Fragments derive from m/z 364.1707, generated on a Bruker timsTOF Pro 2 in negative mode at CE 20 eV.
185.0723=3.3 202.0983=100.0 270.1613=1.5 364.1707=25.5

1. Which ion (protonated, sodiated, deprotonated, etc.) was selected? [M-H]-
2. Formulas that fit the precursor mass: C18H27N3O3S (+1.8 ppm), C15H25F2N3O5 (+4.8 ppm), C18H24FN3O4 (+7.9 ppm); 52 CHNOPSFCl formulas within 10 ppm
3. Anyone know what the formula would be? C18H27N3O3S
4. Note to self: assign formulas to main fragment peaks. 202.0983 C11H12N3O-; 185.0723 C11H9N2O-
5. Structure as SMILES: Cc1cccc2[nH]c(CCC(=O)NC(CC(C)C)CS(C)(=O)=O)nc12
